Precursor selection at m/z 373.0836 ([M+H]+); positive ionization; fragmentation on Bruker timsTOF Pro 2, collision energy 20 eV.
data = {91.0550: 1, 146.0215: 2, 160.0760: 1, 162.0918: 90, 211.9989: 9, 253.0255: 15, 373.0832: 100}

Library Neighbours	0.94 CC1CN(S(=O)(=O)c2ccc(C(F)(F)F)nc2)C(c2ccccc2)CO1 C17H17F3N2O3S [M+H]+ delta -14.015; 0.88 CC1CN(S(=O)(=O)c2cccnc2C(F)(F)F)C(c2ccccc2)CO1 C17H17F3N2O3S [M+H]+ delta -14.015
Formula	C16H15F3N2O3S
Fragments	253.0255 C8H8F3N2O2S+; 211.9989 C6H5F3NO2S+; 162.0918 C10H12NO+
Smiles	O=S(=O)(c1ccc(C(F)(F)F)nc1)N1CCOCC1c1ccccc1
